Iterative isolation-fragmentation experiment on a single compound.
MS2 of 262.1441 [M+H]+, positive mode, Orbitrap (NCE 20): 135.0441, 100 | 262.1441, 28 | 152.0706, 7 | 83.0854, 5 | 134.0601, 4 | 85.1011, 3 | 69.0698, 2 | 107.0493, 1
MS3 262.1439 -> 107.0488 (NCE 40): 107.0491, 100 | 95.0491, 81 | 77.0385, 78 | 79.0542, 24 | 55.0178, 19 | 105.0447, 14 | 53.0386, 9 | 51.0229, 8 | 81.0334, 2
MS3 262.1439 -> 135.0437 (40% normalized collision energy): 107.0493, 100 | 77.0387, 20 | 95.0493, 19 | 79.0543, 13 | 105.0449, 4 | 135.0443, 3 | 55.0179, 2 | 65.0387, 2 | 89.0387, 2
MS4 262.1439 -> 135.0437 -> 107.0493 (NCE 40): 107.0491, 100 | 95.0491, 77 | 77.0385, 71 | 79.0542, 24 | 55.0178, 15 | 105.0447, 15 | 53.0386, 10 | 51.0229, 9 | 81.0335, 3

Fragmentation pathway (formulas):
C15H20NO3+ -(C8H13NO2)-> C7H7O+
C15H20NO3+ -(C7H13NO)-> C8H7O2+ -(CO)-> C7H7O+
Formula: C15H19NO3
Smiles: O=C(CCC1CCC1)NCc1ccc(C(=O)O)cc1
